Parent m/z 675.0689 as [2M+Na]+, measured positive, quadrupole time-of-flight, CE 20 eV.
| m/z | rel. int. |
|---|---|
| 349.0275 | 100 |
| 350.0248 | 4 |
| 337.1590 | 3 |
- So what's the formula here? C13H14N2O4S2
